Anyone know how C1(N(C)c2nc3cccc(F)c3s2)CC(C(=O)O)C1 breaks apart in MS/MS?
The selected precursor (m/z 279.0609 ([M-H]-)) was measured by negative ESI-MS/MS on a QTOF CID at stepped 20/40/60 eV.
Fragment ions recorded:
145.994   3, 151.997   3, 166.001   81, 181.024   100, 279.061   23
Collision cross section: 170.6
